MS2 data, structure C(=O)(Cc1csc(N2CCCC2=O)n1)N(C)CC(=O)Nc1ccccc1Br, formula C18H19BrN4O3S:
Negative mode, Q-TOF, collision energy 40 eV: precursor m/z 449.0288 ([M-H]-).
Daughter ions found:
278.064 6
278.060 2 C12H12N3O3S-
278.057 3
241.004 15
240.997 56
78.919 100 Br-
CCS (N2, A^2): 186.2
